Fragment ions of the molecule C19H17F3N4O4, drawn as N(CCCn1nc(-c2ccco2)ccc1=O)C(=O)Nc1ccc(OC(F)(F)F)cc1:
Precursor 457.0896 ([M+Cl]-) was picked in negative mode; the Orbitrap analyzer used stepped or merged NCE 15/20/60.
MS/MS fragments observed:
Ion m/z	abundance	assignment
457.0896	100
176.0323	38	C7H5F3NO-
84.9905	38	CF3O-
161.0356	13	C8H5N2O2-
421.1128	12	C19H16F3N4O4-
110.0413	4
